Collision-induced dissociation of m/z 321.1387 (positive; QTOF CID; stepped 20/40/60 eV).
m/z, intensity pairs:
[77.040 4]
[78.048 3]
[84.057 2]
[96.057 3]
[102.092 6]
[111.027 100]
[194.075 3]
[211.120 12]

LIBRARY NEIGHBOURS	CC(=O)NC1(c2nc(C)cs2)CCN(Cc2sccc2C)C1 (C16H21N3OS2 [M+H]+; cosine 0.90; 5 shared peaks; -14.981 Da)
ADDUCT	[M+H]+
NEUTRAL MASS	320.1307
FORMULA	C15H20N4O2S
SMILES	c1(NC(=O)NCC2CCCO2)ccnn1Cc1ccc(C)s1
